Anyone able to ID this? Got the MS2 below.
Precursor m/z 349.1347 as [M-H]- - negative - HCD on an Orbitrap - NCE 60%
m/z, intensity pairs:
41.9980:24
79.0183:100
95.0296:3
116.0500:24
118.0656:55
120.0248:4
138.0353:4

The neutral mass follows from [M-H]- as 349.1347 + 1.0073 = 350.1420 Da.
Of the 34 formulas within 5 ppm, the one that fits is C21H19FN2O2 (-3.1 ppm, RDBE 13).
Fragments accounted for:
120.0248 C7H3FN-, loss of C14H15NO2
118.0656 C8H8N-, loss of C13H10FNO2
116.0500 C8H6N-, loss of C13H12FNO2
79.0183 C5H3O-, loss of C16H15FN2O
41.9980 CNO-, loss of C20H18FNO; cyanate
For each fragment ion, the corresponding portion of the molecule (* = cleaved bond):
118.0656 *N1CCc2ccccc21
116.0500 *N1CCc2ccccc21
79.0183 *C(*)c1ccco1
Structure: O=C(NCC(c1ccco1)N1CCc2ccccc21)c1cccc(F)c1 (C21H19FN2O2).
